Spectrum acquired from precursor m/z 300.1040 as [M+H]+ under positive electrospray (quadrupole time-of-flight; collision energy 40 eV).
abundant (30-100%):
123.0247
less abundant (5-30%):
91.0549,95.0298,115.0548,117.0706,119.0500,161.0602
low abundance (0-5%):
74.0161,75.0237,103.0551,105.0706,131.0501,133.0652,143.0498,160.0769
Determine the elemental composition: C17H14FNO3. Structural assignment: O=C(O)c1cccc2c1CCN(C(=O)c1ccc(F)cc1)C2.
